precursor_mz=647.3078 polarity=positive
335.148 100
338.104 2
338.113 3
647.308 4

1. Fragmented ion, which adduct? [2M+Na]+
2. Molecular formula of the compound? C17H20N4O2
3. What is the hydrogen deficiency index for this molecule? 10
4. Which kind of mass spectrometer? Bruker timsTOF Pro 2
5. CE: 20 eV
6. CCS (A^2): 237.4
